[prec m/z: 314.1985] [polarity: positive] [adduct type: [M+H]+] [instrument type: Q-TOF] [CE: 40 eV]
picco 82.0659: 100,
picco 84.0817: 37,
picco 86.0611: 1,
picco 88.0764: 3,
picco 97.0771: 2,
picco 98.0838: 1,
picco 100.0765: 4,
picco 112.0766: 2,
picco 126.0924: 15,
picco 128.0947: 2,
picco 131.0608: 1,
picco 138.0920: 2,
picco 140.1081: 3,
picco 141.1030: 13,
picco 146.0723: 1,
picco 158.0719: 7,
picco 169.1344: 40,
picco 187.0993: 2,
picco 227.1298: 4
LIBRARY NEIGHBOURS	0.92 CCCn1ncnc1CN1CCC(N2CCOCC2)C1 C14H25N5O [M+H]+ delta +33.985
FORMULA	C17H23N5O
DIAGNOSTIC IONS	100.0765 = methylene-morpholinium
GROUPS	tertiary amine, benzene ring, morpholine, pyrrolidine
SMILES	c1ccc(-n2ncnc2CN2CCC(N3CCOCC3)C2)cc1
